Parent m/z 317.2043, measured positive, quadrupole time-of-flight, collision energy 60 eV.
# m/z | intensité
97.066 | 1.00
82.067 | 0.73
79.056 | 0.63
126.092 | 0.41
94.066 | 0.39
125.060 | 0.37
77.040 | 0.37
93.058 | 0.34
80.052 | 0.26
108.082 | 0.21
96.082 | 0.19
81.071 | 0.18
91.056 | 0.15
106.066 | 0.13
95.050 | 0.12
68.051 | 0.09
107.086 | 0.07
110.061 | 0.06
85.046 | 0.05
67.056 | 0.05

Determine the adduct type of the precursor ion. [M+H]+
Elemental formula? C16H26F2N2O2
Identify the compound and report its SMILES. O=C(NCCC1CCC(F)(F)CC1)C12CNCC1CCOC2
What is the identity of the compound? rac-(3aR,7aR)-N-[2-(4,4-difluorocyclohexyl)ethyl]-octahydropyrano[3,4-c]pyrrole-3a-carboxamide
